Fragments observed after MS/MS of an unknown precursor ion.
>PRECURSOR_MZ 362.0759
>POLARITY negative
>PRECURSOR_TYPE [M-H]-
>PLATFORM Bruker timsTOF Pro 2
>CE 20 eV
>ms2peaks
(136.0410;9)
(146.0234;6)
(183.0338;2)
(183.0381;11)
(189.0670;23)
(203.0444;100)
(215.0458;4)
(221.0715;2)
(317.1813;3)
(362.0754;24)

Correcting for [M-H]-, the parent compound comes out at 362.0759 + 1.0073 = 363.0832 Da.
Note: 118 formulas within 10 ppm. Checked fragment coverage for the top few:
C17H12F3N3O3 +0.3 ppm, 98%
C15H9N9O3 +0.9 ppm, 98%
C13H11F2N9S +1.5 ppm, 98%
C12H10FN9O4 -2.2 ppm, 98%
Coverage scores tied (C17H12F3N3O3, C15H9N9O3); formula set to C17H12F3N3O3 (+0.3 ppm, RDBE 12).
Diagnostic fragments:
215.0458 C11H7N2O3-, loss of C6H4F3N
203.0444 C8H6F3N2O-, loss of C9H5NO2
189.0670 C10H9N2O2-, loss of C7H2F3NO
183.0381 C8H5F2N2O-, loss of C9H6FNO2
146.0234 C6H3F3N-, loss of C11H8N2O3
Observed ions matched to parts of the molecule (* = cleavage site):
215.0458 *C(=O)CNC(=O)Cc1noc2ccccc12
203.0444 *NCC(=O)Nc1ccc(F)c(F)c1F
189.0670 *CNC(=O)Cc1noc2ccccc12
146.0234 *Nc1ccc(F)c(F)c1F
Everything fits O=C(Cc1noc2ccccc12)NCC(=O)Nc1ccc(F)c(F)c1F, a C17H12F3N3O3 molecule.
